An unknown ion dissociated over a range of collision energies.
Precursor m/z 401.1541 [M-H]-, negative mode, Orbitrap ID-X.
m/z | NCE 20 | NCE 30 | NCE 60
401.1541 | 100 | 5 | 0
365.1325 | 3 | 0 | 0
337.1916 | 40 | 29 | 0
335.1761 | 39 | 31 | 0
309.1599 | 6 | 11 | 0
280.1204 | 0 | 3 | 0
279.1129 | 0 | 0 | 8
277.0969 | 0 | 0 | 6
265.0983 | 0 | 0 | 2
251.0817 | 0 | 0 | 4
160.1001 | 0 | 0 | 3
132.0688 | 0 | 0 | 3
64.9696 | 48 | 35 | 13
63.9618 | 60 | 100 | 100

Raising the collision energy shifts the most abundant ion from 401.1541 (C21H25N2O4S-) to 63.9618 (O2S-).
Question: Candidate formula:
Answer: C21H26N2O4S
Question: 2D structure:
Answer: C(=O)(Nc1ccc(N2CCCCS2(=O)=O)cc1)c1ccc(OCCCC)cc1
